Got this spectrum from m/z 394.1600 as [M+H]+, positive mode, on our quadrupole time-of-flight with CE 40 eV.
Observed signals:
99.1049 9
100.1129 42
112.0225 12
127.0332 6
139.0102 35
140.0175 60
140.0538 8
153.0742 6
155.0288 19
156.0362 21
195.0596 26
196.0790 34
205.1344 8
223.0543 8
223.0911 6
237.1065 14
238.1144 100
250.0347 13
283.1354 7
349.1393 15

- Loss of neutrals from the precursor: CH3NO (formamide (or NH3 + CO)) to 349.1393
- Formula: C19H24FN3O3S
- Propose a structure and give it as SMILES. CCC(NC(=O)c1sc(COc2ccc(F)cc2)nc1C)(C(N)=O)C(C)C
- Putative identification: 2-ethyl-2-({2-[(4-fluorophenoxy)methyl]-4-methyl-1,3-thiazol-5-yl}formamido)-3-methylbutanamide
